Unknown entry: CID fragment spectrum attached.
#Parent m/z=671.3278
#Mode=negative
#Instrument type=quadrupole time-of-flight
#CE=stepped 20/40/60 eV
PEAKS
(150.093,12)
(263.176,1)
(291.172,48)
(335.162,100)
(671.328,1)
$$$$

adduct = [2M-H]-
formula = C17H24N2O5
smiles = CC(C)Cc1cc(C(=O)NC(C(=O)O)C2CCCOC2)cc(O)n1
